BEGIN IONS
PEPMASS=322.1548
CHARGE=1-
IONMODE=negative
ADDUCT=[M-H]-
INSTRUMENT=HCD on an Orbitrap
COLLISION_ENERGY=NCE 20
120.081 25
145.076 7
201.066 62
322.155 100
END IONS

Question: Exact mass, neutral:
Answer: 323.1634
Question: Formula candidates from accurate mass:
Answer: C11H22F5N3O2 (-3.5 ppm), C19H21N3O2 (-4.0 ppm), C11H22FN5O5 (+4.9 ppm); 17 CHNOPSFCl formulas within 5 ppm
Question: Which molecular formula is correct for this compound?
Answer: C19H21N3O2
Question: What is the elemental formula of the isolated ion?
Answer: C19H20N3O2-
Question: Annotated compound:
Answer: 1-(3,5-DIMETHYLPHENYL)-3-(2-OXO-1-PHENYLPYRROLIDIN-3-YL)UREA
Question: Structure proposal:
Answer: Cc1cc(C)cc(NC(=O)NC2CCN(c3ccccc3)C2=O)c1
